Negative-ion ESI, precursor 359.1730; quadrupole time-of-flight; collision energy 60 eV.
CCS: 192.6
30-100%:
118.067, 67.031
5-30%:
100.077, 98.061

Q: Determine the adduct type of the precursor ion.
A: [M+HCOO]-
Q: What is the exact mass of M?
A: 314.1743
Q: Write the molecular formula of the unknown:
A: C17H22N4O2
Q: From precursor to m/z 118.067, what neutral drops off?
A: C10H15N3O4
Q: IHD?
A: 9
Q: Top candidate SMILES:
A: O=C(NCc1ccc(Cn2cccn2)cc1)NCC1(O)CCC1
Q: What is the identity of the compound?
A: 3-[(1-hydroxycyclobutyl)methyl]-1-({4-[(1H-pyrazol-1-yl)methyl]phenyl}methyl)urea
